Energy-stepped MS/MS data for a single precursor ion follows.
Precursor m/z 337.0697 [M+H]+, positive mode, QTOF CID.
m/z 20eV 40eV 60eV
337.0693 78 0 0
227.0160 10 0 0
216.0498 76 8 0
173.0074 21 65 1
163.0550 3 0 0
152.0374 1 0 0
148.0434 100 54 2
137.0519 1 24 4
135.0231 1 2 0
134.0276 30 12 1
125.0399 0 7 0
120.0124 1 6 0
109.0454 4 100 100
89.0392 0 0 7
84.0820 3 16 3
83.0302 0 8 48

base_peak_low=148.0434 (C5H10NO2S+); base_peak_high=109.0454 (C7H6F+)
{"fragments": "227.0160 C5H11N2O4S2+, 216.0498 C9H11FNO2S+, 173.0074 C7H6FO2S+, 148.0434 C5H10NO2S+, 134.0276 C4H8NO2S+, 109.0454 C7H6F+, 84.0820 C5H10N+", "formula": "C12H17FN2O4S2", "smiles": "Cc1cccc(F)c1S(=O)(=O)NCCN1CCCS1(=O)=O"}
